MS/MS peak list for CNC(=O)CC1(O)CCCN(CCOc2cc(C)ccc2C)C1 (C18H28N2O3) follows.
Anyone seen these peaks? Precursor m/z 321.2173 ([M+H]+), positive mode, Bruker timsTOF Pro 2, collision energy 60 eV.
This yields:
mzs: [77.0387, 79.0542, 80.0494, 82.0652, 94.0653, 95.0730, 96.0808, 105.0702, 108.0810, 122.0968]
intensities: [196, 219, 999, 346, 569, 954, 744, 234, 794, 501]
ann: ["C6H5+", "C6H7+", "C5H6N+", "C5H8N+", "C6H8N+", "C6H9N+", "C6H10N+", "C8H9+", "C7H10N+", "C8H12N+"]
